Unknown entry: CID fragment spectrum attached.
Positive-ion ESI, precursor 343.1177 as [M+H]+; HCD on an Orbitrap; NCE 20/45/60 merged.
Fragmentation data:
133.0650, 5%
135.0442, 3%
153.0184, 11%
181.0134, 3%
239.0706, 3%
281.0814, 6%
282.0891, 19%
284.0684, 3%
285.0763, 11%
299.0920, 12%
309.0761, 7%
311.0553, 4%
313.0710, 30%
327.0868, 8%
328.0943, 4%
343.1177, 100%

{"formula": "C19H18O6", "name": "Scutellarein tetramethyl ether", "smiles": "COc1ccc(-c2cc(=O)c3c(OC)c(OC)c(OC)cc3o2)cc1", "main_family": "Lamiaceae"}
